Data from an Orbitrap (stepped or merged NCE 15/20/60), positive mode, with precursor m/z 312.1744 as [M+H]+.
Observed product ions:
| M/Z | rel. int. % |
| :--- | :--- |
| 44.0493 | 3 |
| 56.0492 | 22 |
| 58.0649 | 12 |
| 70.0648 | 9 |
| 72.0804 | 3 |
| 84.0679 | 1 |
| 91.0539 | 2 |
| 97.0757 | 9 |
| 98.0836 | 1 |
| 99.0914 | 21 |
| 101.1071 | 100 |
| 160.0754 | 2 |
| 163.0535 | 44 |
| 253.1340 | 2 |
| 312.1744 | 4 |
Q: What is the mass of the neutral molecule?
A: 311.1667
Q: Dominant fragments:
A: 163.0535 C5H11N2O2S+; 101.1071 C5H13N2+; 99.0914 C5H11N2+; 97.0757 C5H9N2+; 70.0648 C4H8N+; 58.0649 C3H8N+; 56.0492 C3H6N+
Q: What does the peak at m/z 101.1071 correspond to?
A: C5H13N2+
Q: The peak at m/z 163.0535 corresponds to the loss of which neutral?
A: C10H15N
Q: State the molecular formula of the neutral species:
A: C15H25N3O2S
Q: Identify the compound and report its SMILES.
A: O=S(=O)(NCC(CC)c1ccccc1)N1CCN(C)CC1
